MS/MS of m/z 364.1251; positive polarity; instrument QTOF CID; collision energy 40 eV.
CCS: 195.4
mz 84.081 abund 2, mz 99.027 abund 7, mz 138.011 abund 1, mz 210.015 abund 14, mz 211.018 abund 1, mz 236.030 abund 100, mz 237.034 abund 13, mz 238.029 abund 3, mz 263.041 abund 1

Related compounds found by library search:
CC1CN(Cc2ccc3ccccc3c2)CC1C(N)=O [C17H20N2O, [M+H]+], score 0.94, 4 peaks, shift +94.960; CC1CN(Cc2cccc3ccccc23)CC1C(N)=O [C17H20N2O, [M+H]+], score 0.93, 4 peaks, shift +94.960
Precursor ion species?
[M+H]+
Formulas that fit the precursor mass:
C18H22ClN3OS (+1.7 ppm), C12H24ClF2N3O3S (-4.6 ppm), C13H22N3O7P (-4.7 ppm), C15H17F4N3O3 (-7.7 ppm); 95 CHNOPSFCl formulas within 10 ppm
What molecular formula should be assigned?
C18H22ClN3OS
Identify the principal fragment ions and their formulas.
236.030 C12H11ClNS+; 210.015 C10H9ClNS+
Structure, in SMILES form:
Cc1nc(-c2ccc(Cl)cc2)sc1C(C)NC(=O)CNCC1CC1
